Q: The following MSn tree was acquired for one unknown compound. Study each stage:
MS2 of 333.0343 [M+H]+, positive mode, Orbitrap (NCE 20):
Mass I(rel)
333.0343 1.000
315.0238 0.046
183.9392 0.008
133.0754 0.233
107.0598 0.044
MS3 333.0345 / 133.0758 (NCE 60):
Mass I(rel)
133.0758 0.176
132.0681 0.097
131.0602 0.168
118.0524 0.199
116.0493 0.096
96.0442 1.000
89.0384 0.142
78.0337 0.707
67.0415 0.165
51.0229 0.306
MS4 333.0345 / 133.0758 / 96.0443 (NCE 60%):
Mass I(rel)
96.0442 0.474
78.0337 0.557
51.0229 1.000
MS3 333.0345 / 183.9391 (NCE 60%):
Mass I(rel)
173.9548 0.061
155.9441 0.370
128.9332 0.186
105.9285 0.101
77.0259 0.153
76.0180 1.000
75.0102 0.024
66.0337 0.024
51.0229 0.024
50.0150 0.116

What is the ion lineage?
C14H14BrN4O+, minus C6H5BrN2O gives C8H9N2+
C14H14BrN4O+, minus C8H11N3 gives C6H3BrNO+
1. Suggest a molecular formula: C14H13BrN4O
2. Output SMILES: O=C(NC1CN(c2ccccn2)C1)c1cncc(Br)c1
